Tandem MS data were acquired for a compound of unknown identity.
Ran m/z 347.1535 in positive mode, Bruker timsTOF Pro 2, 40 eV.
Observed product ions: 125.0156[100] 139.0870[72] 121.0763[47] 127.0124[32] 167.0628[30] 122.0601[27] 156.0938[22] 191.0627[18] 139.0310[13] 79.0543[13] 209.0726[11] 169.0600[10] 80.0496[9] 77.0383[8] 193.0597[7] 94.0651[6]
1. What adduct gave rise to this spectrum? [M+H]+
2. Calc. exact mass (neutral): 346.1448
3. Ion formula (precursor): C19H24ClN2O2+
4. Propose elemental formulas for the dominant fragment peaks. 167.0628 C10H12Cl+; 139.0870 C7H11N2O+; 125.0156 C7H6Cl+; 122.0601 C7H8NO+; 121.0763 C7H9N2+
5. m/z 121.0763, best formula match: C7H9N2+
6. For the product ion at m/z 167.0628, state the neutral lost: C9H12N2O2
7. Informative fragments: 125.0156 = chlorobenzyl; 77.0383 = phenyl
8. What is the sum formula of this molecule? C19H23ClN2O2
9. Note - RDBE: 9
10. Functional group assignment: amide; alcohol; benzene ring; pyridine; aryl chloride
11. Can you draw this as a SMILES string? CC(C)(CC(=O)NCc1cccc(CO)n1)Cc1ccc(Cl)cc1
